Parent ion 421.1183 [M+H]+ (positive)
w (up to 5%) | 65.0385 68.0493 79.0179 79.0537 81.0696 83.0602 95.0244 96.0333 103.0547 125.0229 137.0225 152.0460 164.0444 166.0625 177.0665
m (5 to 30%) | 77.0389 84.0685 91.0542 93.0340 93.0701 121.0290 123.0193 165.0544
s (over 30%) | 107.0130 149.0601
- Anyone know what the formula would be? C18H20N4O6S
- What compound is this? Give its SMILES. O=C(c1ccc(=O)[nH]n1)N1CCN(S(=O)(=O)c2ccc3c(c2)OCCCO3)CC1
- MS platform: Bruker timsTOF Pro 2
- Energy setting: 60 eV
- Collision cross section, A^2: 198.0
